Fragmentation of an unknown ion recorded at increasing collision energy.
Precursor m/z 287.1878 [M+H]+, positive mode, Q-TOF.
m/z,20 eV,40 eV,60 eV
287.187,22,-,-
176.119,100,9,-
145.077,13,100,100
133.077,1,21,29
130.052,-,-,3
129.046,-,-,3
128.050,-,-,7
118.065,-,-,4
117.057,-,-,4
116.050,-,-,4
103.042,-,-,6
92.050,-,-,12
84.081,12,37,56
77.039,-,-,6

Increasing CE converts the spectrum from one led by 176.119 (C10H14N3+) to one led by 145.077 (C9H9N2+).
{"formula": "C16H22N4O", "smiles": "CN(Cc1nc2ccccc2n1C)C(=O)C1CCCCN1"}
